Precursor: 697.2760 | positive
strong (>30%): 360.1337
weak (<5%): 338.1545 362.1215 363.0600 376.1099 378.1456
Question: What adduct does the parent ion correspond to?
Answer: [2M+Na]+
Question: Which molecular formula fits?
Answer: C19H19N3O3
Question: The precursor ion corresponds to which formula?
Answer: C38H38N6NaO6+
Question: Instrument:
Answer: Bruker timsTOF Pro 2
Question: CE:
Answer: 20 eV
Question: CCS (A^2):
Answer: 248.4
